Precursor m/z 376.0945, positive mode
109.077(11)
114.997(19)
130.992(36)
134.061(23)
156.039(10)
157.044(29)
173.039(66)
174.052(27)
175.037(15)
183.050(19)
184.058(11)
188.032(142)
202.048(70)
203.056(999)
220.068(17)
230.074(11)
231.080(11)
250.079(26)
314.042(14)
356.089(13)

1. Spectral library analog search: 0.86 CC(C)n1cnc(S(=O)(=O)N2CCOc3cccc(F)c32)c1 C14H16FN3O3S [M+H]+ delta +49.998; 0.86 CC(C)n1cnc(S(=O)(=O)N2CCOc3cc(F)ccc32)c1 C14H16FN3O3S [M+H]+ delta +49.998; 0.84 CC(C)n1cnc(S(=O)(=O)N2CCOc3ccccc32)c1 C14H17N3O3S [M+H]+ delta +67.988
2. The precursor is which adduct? [M+H]+
3. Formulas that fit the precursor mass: C15H16F3N3O3S (+2.1 ppm), C14H14N7O4P (+7.3 ppm), C11H18ClF3N5O2P (+8.9 ppm); 138 CHNOPSFCl formulas within 10 ppm
4. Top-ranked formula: C15H16F3N3O3S
5. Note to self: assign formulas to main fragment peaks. 202.048 C9H7F3NO+, 188.032 C8H5F3NO+
6. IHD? 8
7. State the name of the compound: 4-{[1-(propan-2-yl)-1H-imidazol-4-yl]sulfonyl}-6-(trifluoromethyl)-3,4-dihydro-2H-1,4-benzoxazine
8. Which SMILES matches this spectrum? FC(F)(F)c1ccc2c(c1)N(S(=O)(=O)c1cn(C(C)C)cn1)CCO2
9. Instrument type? Bruker timsTOF Pro 2
10. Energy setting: 40 eV
11. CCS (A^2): 177.5
